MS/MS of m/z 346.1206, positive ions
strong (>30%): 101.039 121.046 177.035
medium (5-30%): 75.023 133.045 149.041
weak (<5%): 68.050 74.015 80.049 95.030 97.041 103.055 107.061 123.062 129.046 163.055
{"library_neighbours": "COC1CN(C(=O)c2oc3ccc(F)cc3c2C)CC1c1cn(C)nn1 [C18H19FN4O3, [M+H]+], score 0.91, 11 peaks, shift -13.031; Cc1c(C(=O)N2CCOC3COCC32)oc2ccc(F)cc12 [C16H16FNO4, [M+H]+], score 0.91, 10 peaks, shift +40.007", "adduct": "[M+H]+", "formula": "C17H16FN3O4", "precursor_ion": "C17H17FN3O4+", "fragments": "177.035 C10H6FO2+; 149.041 C9H6FO+; 133.045 C9H6F+; 121.046 C8H6F+", "rdbe": "11", "groups": "amide, benzene ring, furan, pyrazole, aryl fluoride", "smiles": "Cc1c(C(=O)NC2COCC2Oc2cn[nH]c2)oc2ccc(F)cc12", "name": "5-fluoro-3-methyl-N-[(3S,4S)-4-(1H-pyrazol-4-yloxy)oxolan-3-yl]-1-benzofuran-2-carboxamide", "instrument": "Bruker timsTOF Pro 2", "collision_energy": "60 eV", "ccs": "176.0"}
